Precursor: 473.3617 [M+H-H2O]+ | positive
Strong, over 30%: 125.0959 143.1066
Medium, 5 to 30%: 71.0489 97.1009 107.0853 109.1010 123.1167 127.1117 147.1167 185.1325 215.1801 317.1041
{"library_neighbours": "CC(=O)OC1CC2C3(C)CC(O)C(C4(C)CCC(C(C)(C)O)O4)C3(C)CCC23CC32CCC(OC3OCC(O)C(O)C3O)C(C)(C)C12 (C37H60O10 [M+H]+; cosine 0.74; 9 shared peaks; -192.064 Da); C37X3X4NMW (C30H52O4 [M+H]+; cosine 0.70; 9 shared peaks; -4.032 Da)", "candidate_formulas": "C24H43FN10 (-1.3 ppm), C30H50O5 (-1.7 ppm), C31H54S2 (-3.5 ppm), C23H47F5N4O (-4.1 ppm); 19 CHNOPSFCl formulas within 5 ppm", "formula": "C30H50O5", "fragments": "143.1066 C8H15O2+, 127.1117 C8H15O+, 125.0959 C8H13O+, 123.1167 C9H15+, 109.1010 C8H13+, 107.0853 C8H11+, 97.1009 C7H13+, 71.0489 C4H7O+", "np_class": "Terpenoids > Triterpenoids", "name": "Cycloastragenol", "smiles": "CC(C)(O)C1CCC(C)(C2C(O)CC3(C)C4CC(O)C5C(C)(C)C(O)CCC56CC46CCC23C)O1", "reported_from": "Astragalus dissectus, Astragalus mongholicus and 19 more", "instrument": "Orbitrap ID-X", "collision_energy": "NCE 30"}
